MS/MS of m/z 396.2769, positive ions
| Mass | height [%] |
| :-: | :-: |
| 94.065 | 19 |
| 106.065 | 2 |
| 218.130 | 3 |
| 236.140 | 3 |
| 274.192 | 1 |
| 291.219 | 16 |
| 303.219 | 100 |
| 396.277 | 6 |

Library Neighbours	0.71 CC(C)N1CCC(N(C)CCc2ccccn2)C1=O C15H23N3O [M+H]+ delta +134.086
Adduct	[M+H]+
Formula	C23H33N5O
Precursor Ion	C23H34N5O+
Fragments	303.219 C17H27N4O+; 291.219 C16H27N4O+; 218.130 C12H16N3O+; 94.065 C6H8N+
Groups	amide, secondary amine, pyridine, piperidine, pyrazole
Smiles	CCCn1nc(C(=O)N2CCCCC2)c2c1CCC(NCCc1ccncc1)C2
Instrument	Orbitrap ID-X
Collision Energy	NCE 20
